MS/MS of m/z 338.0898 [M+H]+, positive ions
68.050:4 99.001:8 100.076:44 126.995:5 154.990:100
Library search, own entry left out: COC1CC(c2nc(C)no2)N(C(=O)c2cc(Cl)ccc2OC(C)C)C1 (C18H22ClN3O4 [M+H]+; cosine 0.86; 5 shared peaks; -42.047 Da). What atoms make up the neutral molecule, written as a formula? C15H16ClN3O4. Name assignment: 5-chloro-2-[(2R,4S)-4-methoxy-2-(3-methyl-1,2,4-oxadiazol-5-yl)pyrrolidine-1-carbonyl]phenol. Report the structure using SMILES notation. COC1CC(c2nc(C)no2)N(C(=O)c2ccc(Cl)cc2O)C1. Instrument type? Bruker timsTOF Pro 2. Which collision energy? 40 eV. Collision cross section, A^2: 245.1.
